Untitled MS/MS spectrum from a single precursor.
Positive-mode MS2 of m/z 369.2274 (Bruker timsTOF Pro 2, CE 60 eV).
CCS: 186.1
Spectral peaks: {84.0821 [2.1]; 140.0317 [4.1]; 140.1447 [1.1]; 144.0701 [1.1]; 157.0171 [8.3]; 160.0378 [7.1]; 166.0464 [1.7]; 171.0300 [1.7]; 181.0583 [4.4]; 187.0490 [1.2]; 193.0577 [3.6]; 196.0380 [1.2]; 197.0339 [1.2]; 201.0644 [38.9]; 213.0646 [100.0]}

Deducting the [M+H]+ adduct from the precursor gives 369.2274 - 1.0073 = 368.2201 Da.
We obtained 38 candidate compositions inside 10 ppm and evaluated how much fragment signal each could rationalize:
C14H33FN6S2 +2.5 ppm, 89%
C14H33N4O5P +3.4 ppm, 90%
C19H27F3N4 +3.6 ppm, 92%
C13H29FN6O5 +4.8 ppm, 90%
Candidate C19H27F3N4 preferred (+3.6 ppm, RDBE 7); candidates such as C14H33N4O5P achieve the same coverage only with more heteroatom kinds.
Candidate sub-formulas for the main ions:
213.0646 C10H8F3N2+, loss of C9H20N2
201.0644 C9H8F3N2+, loss of C10H20N2
193.0577 C10H7F2N2+, loss of C9H21FN2
181.0583 C9H7F2N2+, loss of C10H21FN2
Formula C19H27F3N4 - structure Cn1c(CNC2CC(C)(C)NC(C)(C)C2)nc2cc(C(F)(F)F)ccc21.
Heads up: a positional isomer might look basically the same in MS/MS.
